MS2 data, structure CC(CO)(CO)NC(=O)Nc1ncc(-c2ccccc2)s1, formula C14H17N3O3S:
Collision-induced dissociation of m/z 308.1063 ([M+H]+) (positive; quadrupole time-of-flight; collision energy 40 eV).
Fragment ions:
91.0549 9
118.0657 4
120.0816 27
135.0272 25
150.0378 9
177.0489 100 C9H9N2S+
179.0445 5
203.0280 25 C10H7N2OS+
Collision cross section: 171.9
